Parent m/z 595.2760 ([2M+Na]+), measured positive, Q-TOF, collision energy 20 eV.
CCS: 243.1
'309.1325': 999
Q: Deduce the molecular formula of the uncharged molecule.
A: C15H18N4O2
Q: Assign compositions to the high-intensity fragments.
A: 309.1325 C15H18N4NaO2+
Q: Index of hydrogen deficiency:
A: 9
